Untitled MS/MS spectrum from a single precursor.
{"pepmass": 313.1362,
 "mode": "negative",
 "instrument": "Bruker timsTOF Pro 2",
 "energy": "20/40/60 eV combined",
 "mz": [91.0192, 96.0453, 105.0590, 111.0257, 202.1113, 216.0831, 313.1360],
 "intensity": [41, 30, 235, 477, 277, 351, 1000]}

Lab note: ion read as [M-H]-, so M = 313.1362 + 1.0073 = 314.1435 Da.
10 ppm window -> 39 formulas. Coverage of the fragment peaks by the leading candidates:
C11H19FN8S -0.8 ppm, 100%
C18H19FN2O2 +1.3 ppm, 100%
C21H18N2O +5.0 ppm, 100%
C14H15FN8 +9.9 ppm, 100%
C18H19FN2O2 or C21H18N2O? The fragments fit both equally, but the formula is C18H19FN2O2 (+1.3 ppm, RDBE 10).
Major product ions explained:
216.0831 C13H11FNO-, loss of C5H7NO
202.1113 C12H14N2O-, loss of C6H4FO
111.0257 C6H4FO-, loss of C12H14N2O
96.0453 C5H6NO-, loss of C13H12FNO
91.0192 C6H3O-, loss of C12H15FN2O
Interpreted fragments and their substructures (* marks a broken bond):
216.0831 *Nc1cccc(COc2cccc(F)c2)c1
202.1113 *Cc1cccc(NC(=O)C2CCNC2)c1
111.0257 *Oc1cccc(F)c1
96.0453 *C(=O)C1CCNC1
Verdict: O=C(Nc1cccc(COc2cccc(F)c2)c1)C1CCNC1 (formula C18H19FN2O2).
